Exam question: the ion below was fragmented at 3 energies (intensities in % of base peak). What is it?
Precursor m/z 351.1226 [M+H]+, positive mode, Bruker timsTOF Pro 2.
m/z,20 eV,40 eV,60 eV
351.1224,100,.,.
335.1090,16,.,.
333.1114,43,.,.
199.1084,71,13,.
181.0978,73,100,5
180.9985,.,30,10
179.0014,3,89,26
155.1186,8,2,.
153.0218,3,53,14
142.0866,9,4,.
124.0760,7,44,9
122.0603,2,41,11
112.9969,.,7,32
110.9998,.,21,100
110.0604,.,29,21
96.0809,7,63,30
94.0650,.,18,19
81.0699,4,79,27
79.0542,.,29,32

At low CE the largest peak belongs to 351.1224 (C16H20ClN4O3+); by high CE, 110.9998 (C6H4Cl+) is largest.
Formula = C16H19ClN4O3
Name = 2-{1-[3-(3-chlorophenyl)-1,2,4-oxadiazol-5-yl]-3-hydroxypiperidin-3-yl}-N-methylacetamide
Smiles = CNC(=O)CC1(O)CCCN(c2nc(-c3cccc(Cl)c3)no2)C1
